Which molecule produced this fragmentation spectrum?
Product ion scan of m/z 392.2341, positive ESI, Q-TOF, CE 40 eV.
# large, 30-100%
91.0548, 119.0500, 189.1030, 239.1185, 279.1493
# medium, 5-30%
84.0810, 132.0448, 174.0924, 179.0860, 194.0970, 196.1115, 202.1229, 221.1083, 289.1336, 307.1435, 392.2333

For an [M+H]+ ion, the uncharged species has mass 392.2341 - 1.0073 = 391.2268 Da.
44 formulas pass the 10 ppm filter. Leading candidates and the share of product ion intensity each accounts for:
C22H34NO3P -2.1 ppm, 91%
C24H29N3O2 +2.2 ppm, 100%
C17H26FN9O +6.1 ppm, 98%
C24H29N3O2 explains the most fragment signal, so it is taken as the formula (+2.2 ppm, 12 rings plus double bonds).
So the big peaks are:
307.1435 C19H19N2O2+, loss of piperidine (C5H11N)
289.1336 C19H17N2O+, loss of C5H13NO
279.1493 C18H19N2O+, loss of C6H11NO
239.1185 C15H15N2O+, loss of C9H15NO
196.1115 C14H14N+, loss of C10H16N2O2
189.1030 C11H13N2O+, loss of C13H17NO
119.0500 C8H7O+, loss of C16H23N3O
91.0548 C7H7+, loss of C17H23N3O2; benzyl/tropylium
84.0810 C5H10N+, loss of C19H20N2O2; tetrahydropyridinium (piperidine type)
Identification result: N-[(3-cyclopropaneamidophenyl)methyl]-4-[(piperidin-1-yl)methyl]benzamide (C24H29N3O2) with SMILES O=C(NCc1cccc(NC(=O)C2CC2)c1)c1ccc(CN2CCCCC2)cc1.
